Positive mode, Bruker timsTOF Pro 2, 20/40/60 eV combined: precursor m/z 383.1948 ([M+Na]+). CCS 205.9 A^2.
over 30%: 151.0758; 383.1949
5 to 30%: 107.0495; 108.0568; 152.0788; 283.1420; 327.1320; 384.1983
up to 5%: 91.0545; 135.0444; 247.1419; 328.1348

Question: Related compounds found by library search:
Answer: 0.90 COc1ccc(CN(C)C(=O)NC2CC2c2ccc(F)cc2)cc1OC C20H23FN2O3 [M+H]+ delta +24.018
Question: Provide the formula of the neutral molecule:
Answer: C20H28N2O4
Question: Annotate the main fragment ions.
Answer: 327.1320 C16H20N2NaO4+; 283.1420 C15H20N2NaO2+; 247.1419 C12H20N2NaO2+; 151.0758 C9H11O2+; 135.0444 C8H7O2+; 107.0495 C7H7O+; 91.0545 C7H7+
Question: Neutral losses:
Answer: C4H8 (butene) to 327.1320
Question: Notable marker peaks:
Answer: 107.0495 = hydroxybenzyl; 91.0545 = benzyl/tropylium
Question: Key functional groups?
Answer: ester, methoxy, benzene ring, pyrazole
Question: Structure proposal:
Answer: COc1ccc(COC(=O)c2cc(C(C)C)n(C(C)(C)C)n2)cc1OC
Question: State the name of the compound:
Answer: (3,4-dimethoxyphenyl)methyl 1-tert-butyl-5-(propan-2-yl)-1H-pyrazole-3-carboxylate
